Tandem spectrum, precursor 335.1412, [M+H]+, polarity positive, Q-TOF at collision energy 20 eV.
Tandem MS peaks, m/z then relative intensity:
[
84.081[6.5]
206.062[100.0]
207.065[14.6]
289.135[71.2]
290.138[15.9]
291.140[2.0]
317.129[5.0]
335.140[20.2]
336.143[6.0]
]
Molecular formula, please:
C17H19FN2O4
Annotation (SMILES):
O=C(O)C1CCCCN1C(=O)c1cc(N2CCCC2=O)ccc1F
